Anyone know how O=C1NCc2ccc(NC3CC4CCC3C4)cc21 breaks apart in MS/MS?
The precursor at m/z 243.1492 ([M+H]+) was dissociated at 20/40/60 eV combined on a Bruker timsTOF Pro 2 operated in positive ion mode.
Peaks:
**S >30%** 95.086 [C7H11+] 243.150 [C15H19N2O+]
**M 5-30%** 67.055 [C5H7+] 106.066 [C7H8N+] 131.061 [C8H7N2+] 149.071 [C8H9N2O+] 200.144 [C14H18N+] 214.123 [C14H16NO+]
**W <5%** 77.039 [C6H5+] 93.070 [C7H9+] 132.045 [C8H6NO+] 186.128 [C13H16N+]
